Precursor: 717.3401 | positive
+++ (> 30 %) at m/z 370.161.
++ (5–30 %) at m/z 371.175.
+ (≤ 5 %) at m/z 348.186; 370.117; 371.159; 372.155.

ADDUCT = [2M+Na]+
FORMULA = C20H21N5O
INSTRUMENT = Bruker timsTOF Pro 2
COLLISION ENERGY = 40 eV
CCS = 269.9
